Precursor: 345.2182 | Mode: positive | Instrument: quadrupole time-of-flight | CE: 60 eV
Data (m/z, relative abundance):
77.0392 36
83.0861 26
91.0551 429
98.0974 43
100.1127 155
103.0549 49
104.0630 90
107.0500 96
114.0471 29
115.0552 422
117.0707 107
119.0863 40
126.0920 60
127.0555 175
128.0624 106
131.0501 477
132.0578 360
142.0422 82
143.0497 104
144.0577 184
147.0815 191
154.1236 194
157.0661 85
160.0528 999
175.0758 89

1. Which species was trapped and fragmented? [M+H]+
2. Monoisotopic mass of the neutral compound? 344.2100
3. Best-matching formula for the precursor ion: C20H29N2O3+
4. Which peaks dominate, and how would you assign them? 160.0528 C10H8O2+, 131.0501 C9H7O+, 91.0551 C7H7+
5. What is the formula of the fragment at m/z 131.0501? C9H7O+
6. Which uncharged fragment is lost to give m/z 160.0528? C10H21N2O
7. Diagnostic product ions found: 91.0551 = benzyl/tropylium
8. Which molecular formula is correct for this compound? C20H28N2O3
9. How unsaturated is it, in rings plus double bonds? 8
10. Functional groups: amide; methoxy; benzene ring
11. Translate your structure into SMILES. COc1ccccc1C1CC1C(=O)NCCC(=O)N1CCCCCC1
12. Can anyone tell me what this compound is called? N-[3-(azepan-1-yl)-3-oxopropyl]-2-(2-methoxyphenyl)cyclopropane-1-carboxamide
